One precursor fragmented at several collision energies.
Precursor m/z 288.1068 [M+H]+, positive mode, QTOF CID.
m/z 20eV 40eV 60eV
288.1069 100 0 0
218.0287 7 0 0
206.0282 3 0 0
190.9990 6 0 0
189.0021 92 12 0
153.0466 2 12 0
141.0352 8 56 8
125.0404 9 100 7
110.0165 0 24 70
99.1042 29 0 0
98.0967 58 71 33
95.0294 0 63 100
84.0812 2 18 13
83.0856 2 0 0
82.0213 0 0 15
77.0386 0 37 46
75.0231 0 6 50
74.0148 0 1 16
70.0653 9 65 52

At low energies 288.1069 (C13H19FNO3S+) dominates the spectrum; 95.0294 (C6H4F+) does so at high energies.
FRAGMENTS: 189.0021 C7H6FO3S+; 125.0404 C7H6FO+; 110.0165 C6H3FO+; 99.1042 C6H13N+; 98.0967 C6H12N+; 95.0294 C6H4F+; 84.0812 C5H10N+; 82.0213 C5H3F+
FORMULA: C13H18FNO3S
SMILES: COc1cc(S(=O)(=O)N2CCCCCC2)ccc1F
NAME: 1-(4-fluoro-3-methoxybenzenesulfonyl)azepane
